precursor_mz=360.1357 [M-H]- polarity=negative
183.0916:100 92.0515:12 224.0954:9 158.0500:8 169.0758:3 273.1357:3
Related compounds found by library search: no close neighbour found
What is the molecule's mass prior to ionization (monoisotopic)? 361.1426
Candidate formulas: C10H24FN5O6S (-0.4 ppm), C21H19N3O3 (+0.9 ppm), C15H24ClN3O5 (+7.0 ppm); 81 CHNOPSFCl formulas within 10 ppm
Which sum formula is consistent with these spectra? C21H19N3O3
Functional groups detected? carboxylic acid, amide, benzene ring, pyrazole
Enter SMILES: C(NC(=O)c1nn(-c2ccccc2)c2c1CCC2)(C(=O)O)c1ccccc1
MS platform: Bruker timsTOF Pro 2
Which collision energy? 40 eV
Collision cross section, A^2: 212.5
